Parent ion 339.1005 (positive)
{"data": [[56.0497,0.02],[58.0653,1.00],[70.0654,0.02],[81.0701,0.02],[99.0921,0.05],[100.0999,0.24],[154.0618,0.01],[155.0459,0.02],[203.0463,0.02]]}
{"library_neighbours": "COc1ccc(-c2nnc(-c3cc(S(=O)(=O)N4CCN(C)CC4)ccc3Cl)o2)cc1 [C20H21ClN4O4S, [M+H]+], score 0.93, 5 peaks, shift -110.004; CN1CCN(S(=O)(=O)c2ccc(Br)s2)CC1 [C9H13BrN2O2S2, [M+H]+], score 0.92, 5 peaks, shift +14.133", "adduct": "[M+H]+", "formula": "C15H18N2O5S", "fragments": "100.0999 C5H12N2+; 99.0921 C5H11N2+; 58.0653 C3H8N+", "groups": "carboxylic acid, tertiary amine, sulfonamide, benzene ring, piperazine, furan", "smiles": "Cc1c(C(=O)O)oc2ccc(S(=O)(=O)N3CCN(C)CC3)cc12", "name": "3-methyl-5-(4-methylpiperazin-1-yl)sulfonyl-1-benzofuran-2-carboxylic acid", "instrument": "Orbitrap ID-X", "collision_energy": "NCE 45%"}
